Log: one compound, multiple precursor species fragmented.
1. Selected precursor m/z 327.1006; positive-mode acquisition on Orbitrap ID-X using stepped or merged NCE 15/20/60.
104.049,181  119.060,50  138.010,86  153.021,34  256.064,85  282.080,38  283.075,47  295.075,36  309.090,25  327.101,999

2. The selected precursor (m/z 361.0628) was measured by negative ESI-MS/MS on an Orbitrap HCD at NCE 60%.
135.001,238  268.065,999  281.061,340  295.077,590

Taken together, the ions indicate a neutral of 326.0933 from 327.1006 as [M+H]+, 326.0934 from 361.0628 as [M+Cl]-.
FORMULA: C17H15ClN4O
FRAGMENTS: from the [M+H]+ precursor, 295.075 C16H12ClN4+; 283.075 C15H12ClN4+
SMILES: OCCNc1nc(-c2ccccc2)nnc1-c1ccc(Cl)cc1
